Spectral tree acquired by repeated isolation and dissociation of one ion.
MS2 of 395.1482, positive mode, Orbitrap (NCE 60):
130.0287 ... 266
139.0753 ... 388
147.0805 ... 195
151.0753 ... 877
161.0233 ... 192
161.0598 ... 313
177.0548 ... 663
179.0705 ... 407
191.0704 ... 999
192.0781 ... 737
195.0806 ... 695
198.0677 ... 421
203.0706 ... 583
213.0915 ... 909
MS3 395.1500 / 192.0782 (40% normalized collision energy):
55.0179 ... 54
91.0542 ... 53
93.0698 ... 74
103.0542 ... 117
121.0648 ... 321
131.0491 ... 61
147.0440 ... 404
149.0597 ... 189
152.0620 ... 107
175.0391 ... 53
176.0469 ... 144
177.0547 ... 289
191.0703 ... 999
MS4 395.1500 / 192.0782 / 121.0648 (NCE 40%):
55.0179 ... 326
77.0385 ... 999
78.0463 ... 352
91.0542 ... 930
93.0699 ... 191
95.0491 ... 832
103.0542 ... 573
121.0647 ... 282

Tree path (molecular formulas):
C23H23O6+, minus C12H11O3 gives C11H12O3+, minus C3H3O2 gives C8H9O+
- How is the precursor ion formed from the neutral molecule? [M+H]+
- Molecular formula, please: C23H22O6
- So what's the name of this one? Deguelin
- SMILES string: COc1cc2c(cc1OC)C1C(=O)c3ccc4c(c3OC1CO2)C=CC(C)(C)O4
